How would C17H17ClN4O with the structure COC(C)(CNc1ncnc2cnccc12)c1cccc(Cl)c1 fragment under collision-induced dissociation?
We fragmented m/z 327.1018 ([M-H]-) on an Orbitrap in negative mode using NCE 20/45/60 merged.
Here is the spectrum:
158.0590 <0.17> C8H6N4-
268.0635 <0.05> C15H11ClN3-
295.0746 <0.25> C16H12ClN4-
327.1009 <1.00> C17H16ClN4O-
